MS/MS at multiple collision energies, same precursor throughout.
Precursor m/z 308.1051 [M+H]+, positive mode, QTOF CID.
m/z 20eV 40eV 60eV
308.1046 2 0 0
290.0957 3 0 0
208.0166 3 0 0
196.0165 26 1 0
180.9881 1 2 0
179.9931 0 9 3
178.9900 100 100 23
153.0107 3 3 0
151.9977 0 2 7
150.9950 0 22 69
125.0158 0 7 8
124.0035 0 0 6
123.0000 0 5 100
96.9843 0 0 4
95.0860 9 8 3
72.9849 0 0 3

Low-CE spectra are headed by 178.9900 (C9H4ClO2+); high-CE spectra are headed by 123.0000 (C7H4Cl+).
fragments	196.0165 C9H7ClNO2+, 178.9900 C9H4ClO2+, 150.9950 C8H4ClO+, 123.0000 C7H4Cl+
formula	C16H18ClNO3
smiles	O=C(NCCC1(CO)CCC1)c1ccc(Cl)c2occc12
